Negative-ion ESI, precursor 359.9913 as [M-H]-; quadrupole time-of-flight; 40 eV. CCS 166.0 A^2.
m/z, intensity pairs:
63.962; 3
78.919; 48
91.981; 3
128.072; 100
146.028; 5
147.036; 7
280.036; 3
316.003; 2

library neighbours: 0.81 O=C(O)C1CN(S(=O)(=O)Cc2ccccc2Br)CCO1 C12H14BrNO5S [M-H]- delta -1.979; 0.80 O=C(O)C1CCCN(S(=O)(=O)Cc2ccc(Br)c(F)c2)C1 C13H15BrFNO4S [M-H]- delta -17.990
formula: C13H16BrNO4S
rdbe: 6
smiles: O=C(O)C1CCCN(S(=O)(=O)Cc2ccccc2Br)C1
name: 1-[(2-bromophenyl)methanesulfonyl]piperidine-3-carboxylic acid
